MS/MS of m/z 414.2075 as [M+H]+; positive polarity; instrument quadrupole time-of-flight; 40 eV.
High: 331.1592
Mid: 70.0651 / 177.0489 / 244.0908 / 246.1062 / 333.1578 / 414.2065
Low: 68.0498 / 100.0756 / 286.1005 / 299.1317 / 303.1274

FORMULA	C20H27N7OS
SMILES	Cc1sc2nc(CN3CCOCC3)nc(N3CCCC3c3nncn3C)c2c1C
